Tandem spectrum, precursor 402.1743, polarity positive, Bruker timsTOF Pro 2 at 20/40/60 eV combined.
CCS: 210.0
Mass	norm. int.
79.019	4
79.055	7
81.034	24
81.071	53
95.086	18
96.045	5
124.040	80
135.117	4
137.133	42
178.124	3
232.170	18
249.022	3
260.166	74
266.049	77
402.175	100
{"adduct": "[M+H]+", "neutral_mass": "401.1661", "precursor_ion": "C22H28NO4S+", "fragments": "266.049 C12H12NO4S+; 260.166 C16H22NO2+; 124.040 C6H6NO2+", "formula": "C22H27NO4S", "rdbe": "10", "groups": "amide, benzene ring, furan", "smiles": "CC1(C)C2CCC1(C)C(NC(=O)c1ccc(CS(=O)(=O)c3ccccc3)o1)C2"}
